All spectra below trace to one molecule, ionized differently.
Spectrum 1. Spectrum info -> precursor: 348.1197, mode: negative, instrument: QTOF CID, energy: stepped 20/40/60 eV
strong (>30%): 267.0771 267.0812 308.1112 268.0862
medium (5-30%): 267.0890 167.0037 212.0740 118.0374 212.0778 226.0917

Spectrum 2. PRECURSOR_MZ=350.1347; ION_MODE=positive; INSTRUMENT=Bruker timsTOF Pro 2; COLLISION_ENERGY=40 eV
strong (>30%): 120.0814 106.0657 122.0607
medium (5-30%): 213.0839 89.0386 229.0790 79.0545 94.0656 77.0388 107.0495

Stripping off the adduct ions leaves 349.1270 from 348.1197 as [M-H]-; 349.1274 from 350.1347 as [M+H]+.
1. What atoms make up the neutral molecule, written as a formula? C14H21F2N3O3S
2. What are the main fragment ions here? from the [M-H]- precursor, 267.0812 C12H15N2O3S-; 212.0740 C10H14NO2S-
3. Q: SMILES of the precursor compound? CC(C)N(C)S(=O)(=O)c1ccc(CNC(=O)NCC(F)F)cc1
